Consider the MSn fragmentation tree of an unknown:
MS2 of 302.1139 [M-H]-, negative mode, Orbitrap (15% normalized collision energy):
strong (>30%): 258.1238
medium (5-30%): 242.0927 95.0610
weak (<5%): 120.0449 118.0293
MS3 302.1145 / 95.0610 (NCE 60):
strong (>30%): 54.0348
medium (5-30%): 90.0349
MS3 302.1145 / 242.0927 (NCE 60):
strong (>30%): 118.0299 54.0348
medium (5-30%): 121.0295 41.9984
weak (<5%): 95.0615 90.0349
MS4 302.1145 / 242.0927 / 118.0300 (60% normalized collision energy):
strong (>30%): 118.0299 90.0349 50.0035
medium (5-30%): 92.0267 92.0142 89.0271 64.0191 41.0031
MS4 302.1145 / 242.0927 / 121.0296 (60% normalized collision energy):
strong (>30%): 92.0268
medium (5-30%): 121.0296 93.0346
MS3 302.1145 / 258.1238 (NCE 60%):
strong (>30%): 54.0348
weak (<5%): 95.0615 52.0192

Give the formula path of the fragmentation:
C15H16N3O4-, minus C10H9NO4 gives C5H7N2-
C15H16N3O4-, minus C2H4O2 gives C13H12N3O2-, minus C6H8N2O gives C7H4NO-
C15H16N3O4-, minus C2H4O2 gives C13H12N3O2-, minus C6H7N3 gives C7H5O2-
C15H16N3O4-, minus CO2 gives C14H16N3O2-
- Which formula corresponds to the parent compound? C15H17N3O4
- Proposed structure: COc1ccc(C(NC(=O)c2cc(C)nn2C)C(=O)O)cc1
